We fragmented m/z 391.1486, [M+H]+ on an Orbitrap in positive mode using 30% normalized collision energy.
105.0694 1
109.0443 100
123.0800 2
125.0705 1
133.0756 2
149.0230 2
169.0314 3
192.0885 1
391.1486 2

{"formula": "C20H23FN2O3S", "diagnostic_ions": "109.0443 = fluorobenzyl", "smiles": "Cc1ccc(S(=O)(=O)NCC2CC(=O)N(Cc3ccc(F)cc3)C2)c(C)c1"}
